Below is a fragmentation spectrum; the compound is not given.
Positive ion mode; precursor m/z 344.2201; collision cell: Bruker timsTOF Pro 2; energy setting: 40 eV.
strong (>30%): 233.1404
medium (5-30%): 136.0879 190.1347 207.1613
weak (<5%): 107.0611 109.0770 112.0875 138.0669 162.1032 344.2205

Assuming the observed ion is [M+H]+, M is 344.2201 - 1.0073 = 343.2128 Da.
23 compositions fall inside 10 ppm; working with C17H25N7O (+2.2 ppm; RDBE 9).
Fragment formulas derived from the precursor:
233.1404 C12H17N4O+, loss of C5H9N3
207.1613 C11H19N4+, loss of C6H7N3O
190.1347 C11H16N3+, loss of C6H10N4O
162.1032 C9H12N3+, loss of C8H14N4O
136.0879 C7H10N3+, loss of C10H16N4O
Hence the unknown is CCn1cc(NC(=O)NC2CCN(c3cc(C)nc(C)n3)CC2)cn1, corresponding to C17H25N7O.
